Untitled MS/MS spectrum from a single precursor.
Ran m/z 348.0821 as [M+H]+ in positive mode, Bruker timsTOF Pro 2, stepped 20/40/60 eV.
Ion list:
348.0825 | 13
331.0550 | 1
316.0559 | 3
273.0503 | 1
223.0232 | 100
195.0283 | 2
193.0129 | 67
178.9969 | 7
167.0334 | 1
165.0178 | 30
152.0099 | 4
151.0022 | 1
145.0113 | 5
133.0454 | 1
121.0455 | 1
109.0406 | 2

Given [M+H]+, one obtains M = 348.0821 - 1.0073 = 347.0748 Da.
99 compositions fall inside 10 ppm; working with C16H14FN3O3S (+2.4 ppm; RDBE 11).
Observed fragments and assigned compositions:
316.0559 C15H11FN3O2S+, loss of methanol (CH4O)
223.0232 C11H8FO2S+, loss of C5H7N3O
193.0129 C10H6FOS+, loss of C6H9N3O2
178.9969 C9H4FOS+, loss of C7H11N3O2
165.0178 C9H6FS+, loss of C7H9N3O3
Bond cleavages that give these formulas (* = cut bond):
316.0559 *C(=O)c1sc2cccc(F)c2c1CNC(=O)c1nccn1C
223.0232 *Cc1c(C(=O)OC)sc2cccc(F)c12
193.0129 *Cc1c(C(*)=O)sc2cccc(F)c12
178.9969 *C(=O)c1sc2cccc(F)c2c1*
So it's Fc1cccc2sc(C(=O)OC)c(CNC(=O)c3nccn3C)c12, which fits C16H14FN3O3S.
